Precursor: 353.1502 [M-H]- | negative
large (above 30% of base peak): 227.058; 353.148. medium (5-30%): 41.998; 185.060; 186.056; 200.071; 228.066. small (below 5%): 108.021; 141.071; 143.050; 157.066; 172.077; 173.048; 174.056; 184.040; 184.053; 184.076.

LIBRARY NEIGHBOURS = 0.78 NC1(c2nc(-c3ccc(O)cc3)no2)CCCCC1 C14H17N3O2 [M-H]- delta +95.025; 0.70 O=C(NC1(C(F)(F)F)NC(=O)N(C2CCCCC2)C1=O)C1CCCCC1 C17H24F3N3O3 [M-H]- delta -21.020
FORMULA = C20H22N2O4
FRAGMENTS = 228.066 C13H10NO3-, 227.058 C13H9NO3-, 200.071 C12H10NO2-
DIAGNOSTIC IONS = 41.998 = cyanate
CLASS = Benzenoids > Benzene and substituted derivatives > Biphenyls and derivatives
SMILES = NC(=O)c1cccc(-c2cc(OC(=O)NC3CCCCC3)ccc2O)c1
INSTRUMENT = Orbitrap ID-X, MSn scans merged into one pseudo-MS2
COLLISION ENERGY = stepped or merged NCE 20/30/40/45/60
